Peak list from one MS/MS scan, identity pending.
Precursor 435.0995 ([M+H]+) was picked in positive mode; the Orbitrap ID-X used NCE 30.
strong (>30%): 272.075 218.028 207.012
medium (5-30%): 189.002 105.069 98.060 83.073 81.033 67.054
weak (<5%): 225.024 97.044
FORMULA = C18H18F4N2O4S
SMILES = COc1ccc(F)cc1S(=O)(=O)N1CCC(COc2cccc(C(F)(F)F)n2)C1
